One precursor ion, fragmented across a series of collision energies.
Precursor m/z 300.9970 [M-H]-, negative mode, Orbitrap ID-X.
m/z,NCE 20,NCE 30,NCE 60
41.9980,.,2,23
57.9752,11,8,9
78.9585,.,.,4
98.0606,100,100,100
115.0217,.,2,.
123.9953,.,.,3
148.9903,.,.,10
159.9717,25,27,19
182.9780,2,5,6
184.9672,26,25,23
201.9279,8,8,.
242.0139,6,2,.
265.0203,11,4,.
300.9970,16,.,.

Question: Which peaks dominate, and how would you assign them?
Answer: 265.0203 C12H10ClN2OS-; 159.9717 C6H4Cl2N-; 98.0606 C5H8NO-; 57.9752 CNS-; 41.9980 CNO-
Question: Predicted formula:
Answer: C12H12Cl2N2OS
Question: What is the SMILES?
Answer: O=C(NC(=S)Nc1ccc(Cl)cc1Cl)C1CCC1
